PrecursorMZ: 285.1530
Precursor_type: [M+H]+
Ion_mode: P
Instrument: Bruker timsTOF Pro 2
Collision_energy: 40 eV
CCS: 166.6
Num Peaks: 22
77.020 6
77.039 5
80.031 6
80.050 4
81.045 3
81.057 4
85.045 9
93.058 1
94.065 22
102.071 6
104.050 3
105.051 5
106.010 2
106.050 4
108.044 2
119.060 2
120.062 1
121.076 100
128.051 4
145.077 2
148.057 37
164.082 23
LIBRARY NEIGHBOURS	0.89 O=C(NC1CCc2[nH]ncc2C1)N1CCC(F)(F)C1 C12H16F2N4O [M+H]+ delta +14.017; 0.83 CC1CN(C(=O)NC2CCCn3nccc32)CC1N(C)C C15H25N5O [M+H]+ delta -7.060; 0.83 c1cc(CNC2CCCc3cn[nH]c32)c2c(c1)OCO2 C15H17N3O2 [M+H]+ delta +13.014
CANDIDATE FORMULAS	C15H22ClFN2 (+0.6 ppm), C8H24N6OS2 (+1.5 ppm), C13H18F2N4O (+3.0 ppm), C12H22F2O5 (+7.7 ppm); 20 CHNOPSFCl formulas within 10 ppm
FORMULA	C13H18F2N4O
PRECURSOR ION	C13H19F2N4O+
FRAGMENTS	164.082 C8H10N3O+, 148.057 C6H8F2NO+, 121.076 C7H9N2+
SMILES	O=C(NC1CCc2[nH]ncc2C1)N1CCCC1C(F)F
